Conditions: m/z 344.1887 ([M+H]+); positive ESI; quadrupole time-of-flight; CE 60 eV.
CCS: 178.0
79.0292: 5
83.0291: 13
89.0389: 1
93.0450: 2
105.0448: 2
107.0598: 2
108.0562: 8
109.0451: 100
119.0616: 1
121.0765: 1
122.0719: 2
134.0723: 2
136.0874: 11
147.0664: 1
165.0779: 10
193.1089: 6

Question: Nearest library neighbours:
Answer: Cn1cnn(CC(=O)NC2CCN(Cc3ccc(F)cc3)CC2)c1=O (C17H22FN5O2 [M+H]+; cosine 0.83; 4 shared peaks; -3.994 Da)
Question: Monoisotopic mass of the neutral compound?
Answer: 343.1808
Question: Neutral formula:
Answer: C18H22FN5O
Question: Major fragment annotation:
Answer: 193.1089 C9H13N4O+; 165.0779 C7H9N4O+; 136.0874 C7H10N3+; 109.0451 C7H6F+; 79.0292 C4H3N2+
Question: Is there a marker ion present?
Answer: 109.0451 = fluorobenzyl
Question: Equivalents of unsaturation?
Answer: 10
Question: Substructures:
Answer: amide; tertiary amine; benzene ring; aryl fluoride
Question: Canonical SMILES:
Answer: CNC(=O)c1ccc(N2CCCN(Cc3ccccc3F)CC2)nn1
Question: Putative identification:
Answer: 6-{4-[(2-fluorophenyl)methyl]-1,4-diazepan-1-yl}-N-methylpyridazine-3-carboxamide
